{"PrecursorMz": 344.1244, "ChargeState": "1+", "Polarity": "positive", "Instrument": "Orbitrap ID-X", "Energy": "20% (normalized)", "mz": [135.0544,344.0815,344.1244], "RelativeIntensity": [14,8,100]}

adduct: [M+Na]+
neutral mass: 321.1365
formula: C20H19NO3
rdbe: 12
